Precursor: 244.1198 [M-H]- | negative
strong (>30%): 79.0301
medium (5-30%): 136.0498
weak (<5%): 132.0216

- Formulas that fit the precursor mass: C12H23NS2 (-0.5 ppm), C12H15N5O (-2.4 ppm), C12H20FNOS (+8.6 ppm), C11H20ClN3O (-9.8 ppm); 8 CHNOPSFCl formulas within 10 ppm
- Chemical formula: C12H15N5O
- RDBE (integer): 8
- What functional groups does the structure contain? amide; pyrazole
- Please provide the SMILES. c1(C)nn(CC)c(C)c1NC(=O)c1ccnnc1
- MS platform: Bruker timsTOF Pro 2
- Energy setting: 60 eV
- CCS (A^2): 172.4
